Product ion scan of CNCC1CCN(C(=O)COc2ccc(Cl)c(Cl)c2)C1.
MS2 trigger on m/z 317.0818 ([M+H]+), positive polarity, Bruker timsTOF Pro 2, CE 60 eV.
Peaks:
68.050 10
69.058 2
70.066 10
72.045 3
75.024 4
82.066 44
83.073 18
84.081 13
96.081 10
108.985 37
111.000 33
112.076 60
144.961 100
146.977 17
172.967 25
174.971 9
CCS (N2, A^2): 162.3
